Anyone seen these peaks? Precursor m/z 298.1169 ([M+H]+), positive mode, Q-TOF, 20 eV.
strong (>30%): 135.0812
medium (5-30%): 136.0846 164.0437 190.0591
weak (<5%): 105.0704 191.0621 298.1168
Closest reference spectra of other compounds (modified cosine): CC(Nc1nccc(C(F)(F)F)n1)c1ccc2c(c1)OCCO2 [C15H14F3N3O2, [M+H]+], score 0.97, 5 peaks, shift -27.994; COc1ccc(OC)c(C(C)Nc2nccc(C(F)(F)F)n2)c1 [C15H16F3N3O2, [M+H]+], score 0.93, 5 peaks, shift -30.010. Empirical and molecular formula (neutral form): C14H14F3N3O. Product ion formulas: 190.0591 C7H7F3N3+, 164.0437 C5H5F3N3+, 135.0812 C9H11O+, 105.0704 C8H9+. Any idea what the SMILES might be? COc1ccccc1C(C)Nc1nccc(C(F)(F)F)n1.
